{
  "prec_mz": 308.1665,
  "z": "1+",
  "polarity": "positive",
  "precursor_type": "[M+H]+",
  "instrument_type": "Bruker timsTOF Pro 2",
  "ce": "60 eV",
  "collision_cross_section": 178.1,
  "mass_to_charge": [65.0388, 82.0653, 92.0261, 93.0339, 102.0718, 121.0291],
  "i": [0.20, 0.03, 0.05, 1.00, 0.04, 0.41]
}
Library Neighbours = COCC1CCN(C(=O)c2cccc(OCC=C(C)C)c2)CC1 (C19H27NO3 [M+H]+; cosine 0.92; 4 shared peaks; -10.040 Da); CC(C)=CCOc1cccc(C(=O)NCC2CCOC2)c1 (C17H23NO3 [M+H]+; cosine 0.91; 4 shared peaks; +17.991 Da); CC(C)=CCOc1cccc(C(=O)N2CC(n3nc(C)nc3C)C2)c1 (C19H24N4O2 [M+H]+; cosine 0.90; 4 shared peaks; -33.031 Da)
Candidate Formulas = C17H22FNO3 (+2.8 ppm), C7H20F3N7O3 (+4.1 ppm), C17H25NO2S (-4.5 ppm), C12H22F5NO2 (+7.0 ppm); 21 CHNOPSFCl formulas within 10 ppm
Formula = C17H22FNO3
Fragments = 102.0718 C5H9FN+, 93.0339 C6H5O+, 92.0261 C6H4O+, 82.0653 C5H8N+, 65.0388 C5H5+
Smiles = CC(C)=CCOc1cccc(C(=O)N2CC(F)CC2CO)c1
